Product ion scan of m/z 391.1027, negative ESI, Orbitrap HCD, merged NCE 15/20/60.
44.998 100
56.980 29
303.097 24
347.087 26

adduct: [M+HCOO]-
formula: C17H13F3N4O
smiles: O=C(NCc1ccc(F)cc1F)c1cn(Cc2ccc(F)cc2)nn1
